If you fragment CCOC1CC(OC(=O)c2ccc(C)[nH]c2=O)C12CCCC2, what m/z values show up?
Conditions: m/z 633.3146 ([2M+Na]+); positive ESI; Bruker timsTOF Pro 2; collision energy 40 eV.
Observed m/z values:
328.1524 (999), 176.0324 (579), 204.0638 (77), 158.0217 (31)
